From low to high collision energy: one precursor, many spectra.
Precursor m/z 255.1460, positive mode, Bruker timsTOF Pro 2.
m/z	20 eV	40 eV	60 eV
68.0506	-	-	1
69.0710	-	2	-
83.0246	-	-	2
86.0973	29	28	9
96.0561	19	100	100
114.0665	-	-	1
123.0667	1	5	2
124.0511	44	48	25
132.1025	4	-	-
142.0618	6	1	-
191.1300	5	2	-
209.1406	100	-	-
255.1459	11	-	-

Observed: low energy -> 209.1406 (C10H17N4O+) base peak; high energy -> 96.0561 (C4H6N3+) base peak.
In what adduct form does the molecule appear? [M+H]+. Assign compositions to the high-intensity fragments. 209.1406 C10H17N4O+; 124.0511 C5H6N3O+; 96.0561 C4H6N3+; 86.0973 C5H12N+. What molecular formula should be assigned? C11H18N4O3. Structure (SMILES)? N(C(=O)Cc1nc(C)n[nH]1)C(CCCC)C(=O)O.
